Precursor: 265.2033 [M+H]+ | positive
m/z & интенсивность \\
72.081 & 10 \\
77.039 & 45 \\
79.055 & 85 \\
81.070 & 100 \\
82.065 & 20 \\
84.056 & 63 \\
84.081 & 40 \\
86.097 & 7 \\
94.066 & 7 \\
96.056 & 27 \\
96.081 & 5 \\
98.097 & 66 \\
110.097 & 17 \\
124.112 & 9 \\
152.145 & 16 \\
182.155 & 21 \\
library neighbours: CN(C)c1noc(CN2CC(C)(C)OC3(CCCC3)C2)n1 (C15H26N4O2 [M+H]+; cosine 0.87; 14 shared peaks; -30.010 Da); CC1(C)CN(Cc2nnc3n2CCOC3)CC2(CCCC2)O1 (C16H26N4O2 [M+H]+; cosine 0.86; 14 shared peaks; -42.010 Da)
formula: C14H24N4O
fragments: 182.155 C11H20NO+, 98.097 C6H12N+, 96.056 C4H6N3+, 84.081 C5H10N+, 84.056 C3H6N3+, 81.070 C6H9+, 79.055 C6H7+, 77.039 C6H5+
rdbe: 5
smiles: Cn1ncnc1CN1CC(C)(C)OC2(CCCC2)C1
instrument: Bruker timsTOF Pro 2
collision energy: 60 eV
